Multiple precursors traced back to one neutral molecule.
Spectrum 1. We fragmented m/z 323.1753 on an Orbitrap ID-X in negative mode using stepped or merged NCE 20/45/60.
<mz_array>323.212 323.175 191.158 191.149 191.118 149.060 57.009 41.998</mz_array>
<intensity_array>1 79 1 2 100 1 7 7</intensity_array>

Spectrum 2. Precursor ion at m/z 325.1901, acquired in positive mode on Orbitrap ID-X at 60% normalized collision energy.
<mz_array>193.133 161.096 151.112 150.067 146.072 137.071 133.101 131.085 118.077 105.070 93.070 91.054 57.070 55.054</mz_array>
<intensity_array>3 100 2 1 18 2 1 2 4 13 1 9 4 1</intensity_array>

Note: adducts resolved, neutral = 324.1826 from 323.1753 as [M-H]-; 324.1828 from 325.1901 as [M+H]+.
{"formula": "C20H24N2O2", "fragments": "from the [M-H]- precursor, 191.118 C11H15N2O-, 57.009 CHN2O-, 41.998 CNO-", "smiles": "CC(C)(C)c1ccc(C(=O)NNC(=O)CCc2ccccc2)cc1"}
